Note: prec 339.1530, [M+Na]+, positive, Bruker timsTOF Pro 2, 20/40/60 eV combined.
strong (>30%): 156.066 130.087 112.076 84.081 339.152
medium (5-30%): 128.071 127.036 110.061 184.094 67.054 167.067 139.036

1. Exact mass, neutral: 316.1648
2. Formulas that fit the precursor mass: C10H21ClN10 (-0.4 ppm), C12H26F2N2O3S (+1.8 ppm), C15H20N6O2 (-3.1 ppm), C13H25N4O3P (-8.4 ppm); 31 CHNOPSFCl formulas within 10 ppm
3. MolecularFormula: C15H20N6O2
4. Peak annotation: 156.066 C8H9N2Na+; 112.076 C6H10NO+; 110.061 C6H8NO+; 84.081 C5H10N+; 67.054 C5H7+
5. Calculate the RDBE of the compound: 9
6. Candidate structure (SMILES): CNC(=O)NC(=O)CCN1CCN(c2cc(C#N)ccn2)CC1
